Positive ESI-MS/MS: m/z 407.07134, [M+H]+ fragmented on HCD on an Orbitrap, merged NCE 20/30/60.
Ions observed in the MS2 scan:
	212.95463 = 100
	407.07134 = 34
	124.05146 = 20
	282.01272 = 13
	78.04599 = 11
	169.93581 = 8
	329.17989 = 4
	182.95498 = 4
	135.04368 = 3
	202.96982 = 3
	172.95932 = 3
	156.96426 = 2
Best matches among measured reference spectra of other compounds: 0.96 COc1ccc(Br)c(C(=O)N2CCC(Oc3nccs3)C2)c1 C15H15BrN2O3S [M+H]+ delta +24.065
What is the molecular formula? C17H19BrN4O3
Tentative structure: COc1ccc(Br)c(C(=O)N2CCC(n3cc(NC(C)=O)cn3)C2)c1
